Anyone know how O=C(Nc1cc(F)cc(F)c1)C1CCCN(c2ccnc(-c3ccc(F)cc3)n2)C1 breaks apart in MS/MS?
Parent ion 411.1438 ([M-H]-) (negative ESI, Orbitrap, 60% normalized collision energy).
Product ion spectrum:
128.031 100
187.067 16
188.062 6
214.078 70
